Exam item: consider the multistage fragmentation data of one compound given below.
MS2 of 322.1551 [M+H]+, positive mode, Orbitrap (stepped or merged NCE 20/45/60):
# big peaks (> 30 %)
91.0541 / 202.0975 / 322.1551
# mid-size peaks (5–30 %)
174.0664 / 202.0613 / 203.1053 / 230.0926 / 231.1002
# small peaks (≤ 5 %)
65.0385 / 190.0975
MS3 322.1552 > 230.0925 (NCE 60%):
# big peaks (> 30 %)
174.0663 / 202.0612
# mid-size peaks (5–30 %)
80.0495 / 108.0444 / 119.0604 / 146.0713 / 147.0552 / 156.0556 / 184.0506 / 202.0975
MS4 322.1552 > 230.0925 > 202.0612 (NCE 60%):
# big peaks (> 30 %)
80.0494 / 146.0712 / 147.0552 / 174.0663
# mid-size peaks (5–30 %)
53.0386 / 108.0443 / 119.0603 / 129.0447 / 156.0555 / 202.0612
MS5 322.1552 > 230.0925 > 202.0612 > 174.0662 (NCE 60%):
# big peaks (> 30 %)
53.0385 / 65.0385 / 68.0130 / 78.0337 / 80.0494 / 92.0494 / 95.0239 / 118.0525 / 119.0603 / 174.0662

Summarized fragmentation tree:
C19H20N3O2+ -(C7H8)-> C12H12N3O2+ -(C2H4)-> C10H8N3O2+ -(CO)-> C9H8N3O+
Which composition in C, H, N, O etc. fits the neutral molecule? C19H19N3O2. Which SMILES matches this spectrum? CCn1ccnc(Nc2ccc(OCc3ccccc3)cc2)c1=O.
